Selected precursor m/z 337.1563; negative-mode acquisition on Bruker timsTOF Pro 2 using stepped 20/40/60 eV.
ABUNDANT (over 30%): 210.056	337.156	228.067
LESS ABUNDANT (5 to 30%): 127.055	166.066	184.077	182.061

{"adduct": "[M-H]-", "candidate_formulas": "C20H22N2O3 (+1.6 ppm), C12H23F5N2O3 (+2.0 ppm), C18H24F2N2S (+2.2 ppm); 45 CHNOPSFCl formulas within 10 ppm", "formula": "C20H22N2O3", "precursor_ion": "C20H21N2O3-", "smiles": "N1(C(=O)CNC(=O)c2ccc3ccccc3c2)CCOCC12CCC2"}
